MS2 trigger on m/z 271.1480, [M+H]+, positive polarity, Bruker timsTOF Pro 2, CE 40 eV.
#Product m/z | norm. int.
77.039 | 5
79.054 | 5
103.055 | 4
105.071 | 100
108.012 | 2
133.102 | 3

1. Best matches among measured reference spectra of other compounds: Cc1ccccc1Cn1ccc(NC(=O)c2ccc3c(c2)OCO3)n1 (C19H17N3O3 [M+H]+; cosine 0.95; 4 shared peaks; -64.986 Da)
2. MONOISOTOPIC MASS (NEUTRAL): 270.1402
3. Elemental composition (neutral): C13H22N2O2S
4. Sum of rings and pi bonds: 4
5. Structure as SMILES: Cc1ccc(CC(C)N(C)S(=O)(=O)N(C)C)cc1
